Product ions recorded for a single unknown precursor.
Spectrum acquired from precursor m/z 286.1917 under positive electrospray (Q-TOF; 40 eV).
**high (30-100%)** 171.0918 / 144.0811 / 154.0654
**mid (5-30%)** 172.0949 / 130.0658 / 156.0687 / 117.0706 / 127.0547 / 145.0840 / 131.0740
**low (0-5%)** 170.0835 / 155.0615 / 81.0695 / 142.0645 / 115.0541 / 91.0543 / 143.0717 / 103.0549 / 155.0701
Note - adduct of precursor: [M+H]+. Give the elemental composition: C17H23N3O. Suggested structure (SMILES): Cc1ccc(-c2n[nH]cc2CNC2CCC(O)CC2)cc1.
